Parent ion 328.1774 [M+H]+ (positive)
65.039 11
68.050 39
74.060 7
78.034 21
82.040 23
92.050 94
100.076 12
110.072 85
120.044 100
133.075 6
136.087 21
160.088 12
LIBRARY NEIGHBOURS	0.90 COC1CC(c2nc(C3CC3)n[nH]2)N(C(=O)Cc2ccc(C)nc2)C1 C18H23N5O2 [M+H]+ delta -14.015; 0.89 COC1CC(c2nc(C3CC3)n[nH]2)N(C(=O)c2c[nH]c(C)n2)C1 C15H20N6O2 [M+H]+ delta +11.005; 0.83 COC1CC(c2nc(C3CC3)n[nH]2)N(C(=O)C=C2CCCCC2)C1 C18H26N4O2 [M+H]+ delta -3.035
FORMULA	C17H21N5O2
FRAGMENTS	120.044 C7H6NO+; 110.072 C5H8N3+; 92.050 C6H6N+
NAME	1-[(2S,4R)-2-(3-cyclopropyl-1H-1,2,4-triazol-5-yl)-4-methoxypyrrolidin-1-yl]-2-(pyridin-3-yl)ethan-1-one
SMILES	COC1CC(c2nc(C3CC3)n[nH]2)N(C(=O)Cc2cccnc2)C1
INSTRUMENT	Bruker timsTOF Pro 2
COLLISION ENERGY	60 eV
CCS	177.8
